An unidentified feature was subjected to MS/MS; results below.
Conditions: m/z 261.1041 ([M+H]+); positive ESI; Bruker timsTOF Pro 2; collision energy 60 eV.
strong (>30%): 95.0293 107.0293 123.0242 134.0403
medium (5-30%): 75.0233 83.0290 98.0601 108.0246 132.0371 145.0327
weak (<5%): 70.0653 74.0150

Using [M+H]+, the arithmetic 261.1041 - 1.0073 gives 260.0968 Da for M.
Searched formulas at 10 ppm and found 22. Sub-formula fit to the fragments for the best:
C7H13FN8S +0.1 ppm, 60%
C11H14F2N2O3 -1.6 ppm, 77%
C14H13FN2O2 +2.8 ppm, 100%
C12H18FO3P -3.6 ppm, 72%
C7H10F2N8O +8.7 ppm, 97%
Top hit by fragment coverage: C14H13FN2O2 [+2.8 ppm, RDBE 9]
Can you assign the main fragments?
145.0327 C9H4FN+, loss of C5H10NO2
134.0403 C8H5FN+, loss of C6H9NO2
98.0601 C5H8NO+, loss of C9H6FNO
95.0293 C6H4F+, loss of C8H10N2O2
75.0233 C6H3+, loss of C8H11FN2O2
74.0150 C6H2+, loss of C8H12FN2O2
70.0653 C4H8N+, loss of C10H6FNO2; pyrrolinium (proline/pyrrolidine immonium)
Solution: 5-(4-fluorophenyl)-3-(pyrrolidine-1-carbonyl)-1,2-oxazole (C14H13FN2O2), SMILES O=C(c1cc(-c2ccc(F)cc2)on1)N1CCCC1.
